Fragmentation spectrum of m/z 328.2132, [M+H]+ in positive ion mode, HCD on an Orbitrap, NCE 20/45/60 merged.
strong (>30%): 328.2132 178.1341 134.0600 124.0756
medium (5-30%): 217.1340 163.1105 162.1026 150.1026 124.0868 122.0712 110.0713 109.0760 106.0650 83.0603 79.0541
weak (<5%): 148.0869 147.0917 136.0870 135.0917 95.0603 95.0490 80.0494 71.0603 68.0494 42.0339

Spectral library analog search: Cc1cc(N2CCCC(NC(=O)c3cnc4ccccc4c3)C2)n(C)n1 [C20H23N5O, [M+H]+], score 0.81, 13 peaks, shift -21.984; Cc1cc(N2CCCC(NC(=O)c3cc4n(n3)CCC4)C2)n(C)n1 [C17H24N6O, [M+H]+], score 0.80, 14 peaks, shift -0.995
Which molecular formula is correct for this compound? C18H25N5O
Product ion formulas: 217.1340 C13H17N2O+; 178.1341 C10H16N3+; 134.0600 C8H8NO+; 110.0713 C5H8N3+; 106.0650 C7H8N+
Give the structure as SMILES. c1ncc(C(=O)NC2CCCN(c3cc(C)nn3C)C2)cc1CC
